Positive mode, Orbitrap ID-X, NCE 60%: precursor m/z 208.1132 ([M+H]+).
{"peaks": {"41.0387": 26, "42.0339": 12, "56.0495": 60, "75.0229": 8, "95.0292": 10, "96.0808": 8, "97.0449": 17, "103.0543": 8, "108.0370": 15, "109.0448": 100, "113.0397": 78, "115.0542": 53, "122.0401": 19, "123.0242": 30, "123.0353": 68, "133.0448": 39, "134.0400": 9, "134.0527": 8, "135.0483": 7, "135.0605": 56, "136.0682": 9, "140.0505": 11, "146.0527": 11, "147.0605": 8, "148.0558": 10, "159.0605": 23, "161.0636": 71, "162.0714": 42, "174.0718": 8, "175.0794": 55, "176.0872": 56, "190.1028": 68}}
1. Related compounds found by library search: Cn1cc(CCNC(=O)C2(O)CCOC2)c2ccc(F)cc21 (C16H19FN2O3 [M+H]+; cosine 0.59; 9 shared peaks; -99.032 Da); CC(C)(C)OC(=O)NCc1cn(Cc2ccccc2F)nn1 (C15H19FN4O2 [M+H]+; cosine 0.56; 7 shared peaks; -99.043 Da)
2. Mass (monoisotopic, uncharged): 207.1059
3. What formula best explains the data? C12H14FNO
4. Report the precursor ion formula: C12H15FNO+
5. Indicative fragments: 109.0448 = fluorobenzyl
6. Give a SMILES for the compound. CCC(=NO)C(C)=Cc1ccc(F)cc1
